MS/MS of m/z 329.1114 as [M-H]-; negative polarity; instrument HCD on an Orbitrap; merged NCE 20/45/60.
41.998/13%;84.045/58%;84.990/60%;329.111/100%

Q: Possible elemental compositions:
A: C13H19F5N2S (-0.7 ppm), C15H17F3N2O3 (-1.4 ppm), C17H21ClF2O2 (-3.4 ppm), C13H17ClF2N6 (+4.7 ppm); 36 CHNOPSFCl formulas within 5 ppm
Q: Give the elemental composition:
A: C15H17F3N2O3
Q: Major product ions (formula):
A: 84.990 CF3O-; 84.045 C4H6NO-; 41.998 CNO-
Q: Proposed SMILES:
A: C1CCC(=O)N1CC(C)NC(=O)c1ccc(OC(F)(F)F)cc1
